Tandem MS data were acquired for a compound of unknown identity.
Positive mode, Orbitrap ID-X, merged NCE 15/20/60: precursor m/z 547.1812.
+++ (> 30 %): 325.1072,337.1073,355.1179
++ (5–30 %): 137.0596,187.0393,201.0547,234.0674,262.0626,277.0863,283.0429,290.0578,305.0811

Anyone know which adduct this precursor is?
[M+H]+
Anyone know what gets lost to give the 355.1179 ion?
C7H12O6
Best-fit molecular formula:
C27H30O12
Rings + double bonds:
13
Name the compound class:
Phenylpropanoids and polyketides > 2-arylbenzofuran flavonoids
Annotated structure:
COc1cc(C2Oc3c(OC)cc(C=CC(=O)OC4CC(O)(C(=O)O)CC(O)C4O)cc3C2CO)ccc1O
